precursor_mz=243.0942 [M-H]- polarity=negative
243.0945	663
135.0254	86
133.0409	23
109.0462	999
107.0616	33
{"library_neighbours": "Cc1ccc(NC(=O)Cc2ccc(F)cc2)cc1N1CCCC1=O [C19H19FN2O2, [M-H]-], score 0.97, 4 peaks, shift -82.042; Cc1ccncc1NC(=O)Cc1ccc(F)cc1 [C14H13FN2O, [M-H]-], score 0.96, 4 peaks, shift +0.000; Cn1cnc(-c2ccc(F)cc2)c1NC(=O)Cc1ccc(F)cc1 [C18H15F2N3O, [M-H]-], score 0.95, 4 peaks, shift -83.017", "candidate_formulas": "C14H13FN2O (+1.2 ppm), C16H17Cl (-1.6 ppm), C6H17FN4O3S (+3.8 ppm), C9H13F5N2 (+6.5 ppm); 13 CHNOPSFCl formulas within 10 ppm", "formula": "C14H13FN2O", "fragments": "135.0254 C8H4FO-; 109.0462 C7H6F-; 107.0616 C6H7N2-", "groups": "amide; benzene ring; pyridine; aryl fluoride", "smiles": "Cc1ncccc1NC(=O)Cc1ccc(F)cc1", "instrument": "Bruker timsTOF Pro 2", "collision_energy": "20 eV", "ccs": "156.2"}
